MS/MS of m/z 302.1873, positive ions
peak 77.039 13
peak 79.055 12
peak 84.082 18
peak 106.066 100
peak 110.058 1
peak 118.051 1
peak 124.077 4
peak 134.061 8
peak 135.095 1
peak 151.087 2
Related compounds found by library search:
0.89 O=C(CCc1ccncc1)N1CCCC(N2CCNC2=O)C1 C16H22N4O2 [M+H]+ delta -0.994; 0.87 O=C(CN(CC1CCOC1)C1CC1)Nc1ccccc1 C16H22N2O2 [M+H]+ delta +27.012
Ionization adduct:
[M+H]+
State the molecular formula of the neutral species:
C17H23N3O2
Main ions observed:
106.066 C7H8N+; 84.082 C5H10N+; 77.039 C6H5+
Single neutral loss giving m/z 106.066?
C10H16N2O2
Resolved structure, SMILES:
CCc1ccnc(C(=O)NC2CCN(C(=O)C3CC3)CC2)c1
MS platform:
Bruker timsTOF Pro 2
Energy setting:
60 eV
